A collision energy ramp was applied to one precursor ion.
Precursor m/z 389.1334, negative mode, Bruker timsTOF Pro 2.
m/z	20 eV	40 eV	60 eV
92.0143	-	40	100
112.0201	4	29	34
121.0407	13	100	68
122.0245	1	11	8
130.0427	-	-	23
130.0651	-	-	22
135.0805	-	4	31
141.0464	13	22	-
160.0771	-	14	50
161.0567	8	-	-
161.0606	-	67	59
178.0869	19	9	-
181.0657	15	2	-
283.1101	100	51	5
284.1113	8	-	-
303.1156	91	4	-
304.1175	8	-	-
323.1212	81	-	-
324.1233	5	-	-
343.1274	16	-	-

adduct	[M+HCOO]-
fragments	343.1274 C16H18F3N2O3-, 323.1212 C16H17F2N2O3-, 303.1156 C16H16FN2O3-, 178.0869 C10H12NO2-, 161.0606 C10H9O2-, 160.0771 C10H10NO-, 141.0464 C6H6FN2O-, 135.0805 C9H11O-
formula	C16H19F3N2O3
smiles	COCc1cccc(CC(=O)N2CC(C(N)=O)C(C(F)(F)F)C2)c1
